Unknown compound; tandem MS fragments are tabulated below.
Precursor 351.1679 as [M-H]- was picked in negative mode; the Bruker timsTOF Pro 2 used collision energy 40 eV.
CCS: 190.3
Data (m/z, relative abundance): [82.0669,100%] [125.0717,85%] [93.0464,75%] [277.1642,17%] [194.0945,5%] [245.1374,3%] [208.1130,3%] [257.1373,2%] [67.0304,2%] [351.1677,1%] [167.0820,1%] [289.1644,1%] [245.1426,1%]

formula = C16H24N4O5
smiles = COCCn1ccc(C(=O)N2CCN(C3(C(=O)O)CCOC3)CC2)n1
